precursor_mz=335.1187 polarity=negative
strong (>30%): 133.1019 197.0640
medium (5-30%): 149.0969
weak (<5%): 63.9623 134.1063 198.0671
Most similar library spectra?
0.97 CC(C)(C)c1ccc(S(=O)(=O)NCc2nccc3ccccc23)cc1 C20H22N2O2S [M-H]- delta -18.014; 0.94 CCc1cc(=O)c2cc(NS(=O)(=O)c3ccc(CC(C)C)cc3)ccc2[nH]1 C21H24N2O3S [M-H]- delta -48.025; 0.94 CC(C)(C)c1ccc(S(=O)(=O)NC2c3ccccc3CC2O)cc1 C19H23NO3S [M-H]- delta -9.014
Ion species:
[M-H]-
Which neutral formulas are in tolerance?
C15H20N4O3S (+1.1 ppm), C11H24F3N2O2PS (+3.4 ppm), C9H23Cl2FN6O2 (+4.8 ppm), C15H17FN4O4 (+7.7 ppm), C12H22Cl2N6O (+8.2 ppm); 63 CHNOPSFCl formulas within 10 ppm
Neutral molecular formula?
C15H20N4O3S
Annotated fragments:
197.0640 C10H13O2S-; 133.1019 C10H13-
Note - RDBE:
8
Compound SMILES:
Cc1[nH]nc(C(N)=O)c1NS(=O)(=O)c1ccc(CC(C)C)cc1
MS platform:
Bruker timsTOF Pro 2
Collision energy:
40 eV
Collision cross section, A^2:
178.4
